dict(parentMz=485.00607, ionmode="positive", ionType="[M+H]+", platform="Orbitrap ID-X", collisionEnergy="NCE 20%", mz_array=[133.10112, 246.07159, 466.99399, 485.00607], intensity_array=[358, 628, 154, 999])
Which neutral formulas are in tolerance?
C12H3ClF6N10O3 (+1.2 ppm), C19H15Cl2N2O7P (-1.2 ppm), C19H12Cl2F2N4O3S (+2.6 ppm), C18H13ClF4O7S (-3.9 ppm), C11H13ClF3N4O10P (-4.5 ppm); 264 CHNOPSFCl formulas within 5 ppm
What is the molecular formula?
C19H12Cl2F2N4O3S
Which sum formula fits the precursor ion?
C19H13Cl2F2N4O3S+
Annotate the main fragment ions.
466.99399 C19H11Cl2F2N4O2S+
Present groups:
alcohol, aniline nitrogen, sulfonamide, benzene ring, pyrimidine, aryl fluoride, aryl chloride
Structure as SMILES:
Nc1ncc(C#Cc2c(F)ccc(NS(=O)(=O)c3cc(Cl)cc(CO)c3Cl)c2F)cn1
Chemical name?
GCN2-IN-6
